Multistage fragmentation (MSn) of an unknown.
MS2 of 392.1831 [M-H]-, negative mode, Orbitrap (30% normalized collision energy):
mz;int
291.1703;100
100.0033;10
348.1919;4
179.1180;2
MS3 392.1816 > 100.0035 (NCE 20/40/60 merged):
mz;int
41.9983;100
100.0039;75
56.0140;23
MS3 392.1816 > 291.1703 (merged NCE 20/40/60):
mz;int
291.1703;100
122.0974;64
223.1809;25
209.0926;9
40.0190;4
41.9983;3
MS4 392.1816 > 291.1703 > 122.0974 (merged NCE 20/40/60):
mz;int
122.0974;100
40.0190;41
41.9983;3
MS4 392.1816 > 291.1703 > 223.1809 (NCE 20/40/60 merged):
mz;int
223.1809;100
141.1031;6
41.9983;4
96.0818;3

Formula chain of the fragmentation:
C19H26N3O6- -(C16H24N2O3)-> C3H2NO3-
C19H26N3O6- -(C3H3NO3)-> C16H23N2O3- -(C8H11NO3)-> C8H12N-
C19H26N3O6- -(C3H3NO3)-> C16H23N2O3- -(C3O2)-> C13H23N2O-
- Which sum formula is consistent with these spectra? C19H27N3O6
- Can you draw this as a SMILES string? O=C1N(C2CCCCC2)C(=O)C(C(=O)NCC(=O)O)C(=O)N1C1CCCCC1
- Record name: Daprodustat
